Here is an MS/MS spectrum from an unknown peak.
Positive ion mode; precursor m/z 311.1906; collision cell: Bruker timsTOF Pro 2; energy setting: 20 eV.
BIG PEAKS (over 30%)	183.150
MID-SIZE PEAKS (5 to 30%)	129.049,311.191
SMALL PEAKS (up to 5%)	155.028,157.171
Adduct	[M+H]+
Formula	C15H26N4OS
Smiles	CC1(C)CC(NC(=O)NCCc2nccs2)CC(C)(C)N1
Name	1-(2,2,6,6-tetramethylpiperidin-4-yl)-3-[2-(1,3-thiazol-2-yl)ethyl]urea
